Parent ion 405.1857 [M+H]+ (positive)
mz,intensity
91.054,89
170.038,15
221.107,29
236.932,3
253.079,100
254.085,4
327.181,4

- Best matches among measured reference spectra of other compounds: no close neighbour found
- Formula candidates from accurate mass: C22H24N6S (+0.3 ppm), C18H35ClF2OS2 (-0.4 ppm), C15H34Cl2N4O2S (+1.2 ppm), C13H30ClFN6O3S (+2.9 ppm), C19H30FO6P (+5.0 ppm); 62 CHNOPSFCl formulas within 5 ppm
- What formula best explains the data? C22H24N6S
- Structure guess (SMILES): c1ccc(Cn2c(CSc3nnnn3C3CCCCC3)nc3ccccc32)cc1
- Instrument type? Orbitrap ID-X
- Which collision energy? NCE 30%
